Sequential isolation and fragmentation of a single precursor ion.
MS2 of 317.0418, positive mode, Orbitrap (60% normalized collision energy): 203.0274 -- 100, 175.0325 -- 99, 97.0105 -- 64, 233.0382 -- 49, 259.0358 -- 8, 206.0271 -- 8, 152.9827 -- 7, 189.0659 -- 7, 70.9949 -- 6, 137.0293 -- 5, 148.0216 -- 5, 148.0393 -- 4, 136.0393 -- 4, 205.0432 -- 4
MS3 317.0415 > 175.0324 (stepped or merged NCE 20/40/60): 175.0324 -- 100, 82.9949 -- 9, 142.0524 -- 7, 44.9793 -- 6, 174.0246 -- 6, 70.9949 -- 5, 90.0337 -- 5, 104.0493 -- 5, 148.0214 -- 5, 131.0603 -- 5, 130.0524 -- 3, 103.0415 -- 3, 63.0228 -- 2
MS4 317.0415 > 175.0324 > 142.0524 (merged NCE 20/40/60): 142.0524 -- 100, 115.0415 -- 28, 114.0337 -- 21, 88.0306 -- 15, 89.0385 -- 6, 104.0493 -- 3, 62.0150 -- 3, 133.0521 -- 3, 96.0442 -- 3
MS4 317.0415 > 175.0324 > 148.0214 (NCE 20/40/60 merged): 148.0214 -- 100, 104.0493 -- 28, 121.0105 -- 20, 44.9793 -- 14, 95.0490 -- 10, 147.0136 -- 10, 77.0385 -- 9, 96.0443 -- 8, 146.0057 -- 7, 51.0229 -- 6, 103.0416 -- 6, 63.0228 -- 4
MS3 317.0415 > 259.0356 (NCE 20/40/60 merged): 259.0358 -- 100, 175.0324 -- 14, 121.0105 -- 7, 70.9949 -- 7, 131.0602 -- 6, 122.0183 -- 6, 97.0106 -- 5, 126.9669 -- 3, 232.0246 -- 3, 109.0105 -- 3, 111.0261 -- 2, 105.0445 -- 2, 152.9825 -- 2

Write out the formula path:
C15H13N2O2S2+ -(C6H6O2S)-> C9H7N2S+ -(HS)-> C9H6N2+
C15H13N2O2S2+ -(C6H6O2S)-> C9H7N2S+ -(CHN)-> C8H6NS+
C15H13N2O2S2+ -(C2H2O2)-> C13H11N2S2+
1. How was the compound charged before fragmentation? [M+H]+
2. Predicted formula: C15H12N2O2S2
3. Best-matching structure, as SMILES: c1cc(Cc2csc(Nc3ccc4c(c3)OCO4)n2)cs1
